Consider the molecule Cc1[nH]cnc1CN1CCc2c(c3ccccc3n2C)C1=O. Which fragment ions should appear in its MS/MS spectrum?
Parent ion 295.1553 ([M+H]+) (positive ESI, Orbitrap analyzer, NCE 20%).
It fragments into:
Product m/z RA          label
===================================
295.155     55          C17H19N4O+
213.102     39          C13H13N2O+
201.102     999         C12H13N2O+
95.060      82          C5H7N2+
